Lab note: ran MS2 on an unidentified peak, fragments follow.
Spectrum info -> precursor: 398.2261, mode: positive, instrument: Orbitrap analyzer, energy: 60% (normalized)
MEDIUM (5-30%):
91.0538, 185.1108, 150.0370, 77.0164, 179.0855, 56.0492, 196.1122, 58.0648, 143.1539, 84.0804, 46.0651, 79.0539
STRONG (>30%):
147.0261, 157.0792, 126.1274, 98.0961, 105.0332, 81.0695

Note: [M+H]+ assumed; M = 398.2261 - 1.0073 = 397.2188 Da.
With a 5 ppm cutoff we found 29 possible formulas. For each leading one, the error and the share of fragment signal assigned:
C23H31N3OS +0.1 ppm, 100%
C20H32FN3O2S -2.8 ppm, 97%
C16H28FN9S +4.0 ppm, 88%
The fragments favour C23H31N3OS (+0.1 ppm; RDBE 10).
Explaining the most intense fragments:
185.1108 C9H17N2S+, loss of C14H15NO
157.0792 C7H13N2S+, loss of C16H19NO
126.1274 C8H16N+, loss of C15H16N2OS
105.0332 C7H5O+, loss of C16H27N3S
98.0961 C6H12N+, loss of C17H20N2OS
91.0538 C7H7+, loss of C16H25N3OS; benzyl/tropylium
81.0695 C6H9+, loss of C17H23N3OS
Putative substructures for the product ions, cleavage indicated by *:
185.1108 *C(=S)NC1CCCCC1N(C)C
157.0792 *NC(=S)NC1CCCCC1*
126.1274 *C1CCCCC1N(C)C
105.0332 *C(O)c1ccccc1
The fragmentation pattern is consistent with C1CCCC(N(C)C)C1NC(=S)NC(c1ccccc1)C(O)c1ccccc1, formula C23H31N3OS.
